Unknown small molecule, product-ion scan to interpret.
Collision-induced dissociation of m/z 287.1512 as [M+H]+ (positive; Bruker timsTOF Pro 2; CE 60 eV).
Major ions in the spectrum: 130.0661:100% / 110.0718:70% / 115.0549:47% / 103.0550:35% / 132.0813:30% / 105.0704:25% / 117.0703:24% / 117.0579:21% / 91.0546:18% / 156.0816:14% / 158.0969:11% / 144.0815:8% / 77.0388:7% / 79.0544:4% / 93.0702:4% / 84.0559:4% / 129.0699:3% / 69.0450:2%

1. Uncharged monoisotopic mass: 286.1430
2. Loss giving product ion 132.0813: C6H9N3O2
3. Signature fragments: 91.0546 = benzyl/tropylium
4. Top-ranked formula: C15H18N4O2
5. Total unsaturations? 9
6. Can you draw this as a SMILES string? [nH]1nc(C)nc1C(C)N1Cc2ccccc2C(C(=O)O)C1
